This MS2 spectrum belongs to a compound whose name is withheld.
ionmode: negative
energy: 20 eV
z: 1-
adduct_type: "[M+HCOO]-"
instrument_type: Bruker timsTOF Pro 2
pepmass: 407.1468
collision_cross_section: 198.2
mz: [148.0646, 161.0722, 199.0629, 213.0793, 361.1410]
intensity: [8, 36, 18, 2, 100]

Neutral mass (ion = [M+HCOO]-): 407.1468 - 44.9982 = 362.1486 Da.
Accurate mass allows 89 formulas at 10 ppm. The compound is C19H18N6O2 (-1.5 ppm, 14 rings plus double bonds).
Here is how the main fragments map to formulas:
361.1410 C19H17N6O2-, loss of formic acid from the adduct (CH2O2)
199.0629 C10H7N4O-, loss of C10H12N2O3
161.0722 C9H9N2O-, loss of C11H10N4O3
The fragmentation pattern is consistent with CC(=O)Nc1ccc(NCc2nnc3n(C)c(=O)c4ccccc4n23)cc1, formula C19H18N6O2.
